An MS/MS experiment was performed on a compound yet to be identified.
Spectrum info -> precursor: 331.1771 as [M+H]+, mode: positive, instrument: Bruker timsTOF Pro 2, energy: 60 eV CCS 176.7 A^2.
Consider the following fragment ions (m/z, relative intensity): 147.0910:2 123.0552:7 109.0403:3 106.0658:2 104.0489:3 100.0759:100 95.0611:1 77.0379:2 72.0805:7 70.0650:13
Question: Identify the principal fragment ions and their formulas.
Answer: 123.0552 C6H7N2O+, 100.0759 C5H10NO+, 72.0805 C4H10N+, 70.0650 C4H8N+
Question: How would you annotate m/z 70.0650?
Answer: C4H8N+
Question: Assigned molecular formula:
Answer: C17H22N4O3
Question: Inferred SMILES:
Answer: c1cccc(-n2c(=O)c(NC(=O)CN3CCOCC3)c(C)n2C)c1
Question: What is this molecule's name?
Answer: N-(1,5-dimethyl-3-oxo-2-phenyl-2,3-dihydro-1H-pyrazol-4-yl)-2-(morpholin-4-yl)acetamide
